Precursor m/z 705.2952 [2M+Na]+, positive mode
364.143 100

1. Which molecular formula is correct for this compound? C22H19N3O
2. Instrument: Bruker timsTOF Pro 2
3. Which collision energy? 40 eV
4. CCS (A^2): 266.0
